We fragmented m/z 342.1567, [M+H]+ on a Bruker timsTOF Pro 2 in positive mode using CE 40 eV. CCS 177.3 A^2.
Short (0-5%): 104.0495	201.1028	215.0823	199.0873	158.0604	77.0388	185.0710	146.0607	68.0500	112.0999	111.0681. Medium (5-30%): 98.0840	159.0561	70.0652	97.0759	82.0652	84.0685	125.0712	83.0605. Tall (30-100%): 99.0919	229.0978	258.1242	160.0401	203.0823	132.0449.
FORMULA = C17H19N5O3
GROUPS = amide, tertiary amine, benzene ring, piperazine
SMILES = Cc1nc(CN2CCN(C(=O)Cc3noc4ccccc34)CC2)no1
